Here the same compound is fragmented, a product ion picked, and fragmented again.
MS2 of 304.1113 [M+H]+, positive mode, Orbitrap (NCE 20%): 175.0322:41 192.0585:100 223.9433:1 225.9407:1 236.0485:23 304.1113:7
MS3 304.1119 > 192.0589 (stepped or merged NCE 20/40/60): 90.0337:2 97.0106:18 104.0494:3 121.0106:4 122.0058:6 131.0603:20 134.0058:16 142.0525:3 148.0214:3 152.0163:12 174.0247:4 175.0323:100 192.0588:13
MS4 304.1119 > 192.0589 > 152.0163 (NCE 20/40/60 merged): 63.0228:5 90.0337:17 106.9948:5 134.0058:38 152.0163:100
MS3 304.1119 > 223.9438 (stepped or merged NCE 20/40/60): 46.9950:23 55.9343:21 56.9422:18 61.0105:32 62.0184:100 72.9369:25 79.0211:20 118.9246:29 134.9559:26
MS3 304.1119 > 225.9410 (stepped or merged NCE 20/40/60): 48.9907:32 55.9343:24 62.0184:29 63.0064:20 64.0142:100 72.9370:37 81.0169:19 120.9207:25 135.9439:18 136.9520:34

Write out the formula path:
C15H18N3O2S+ -(C6H8O2)-> C9H10N3S+
formula: C15H17N3O2S
smiles: O=C(NCc1nccnc1-c1ccsc1)OC1CCCC1
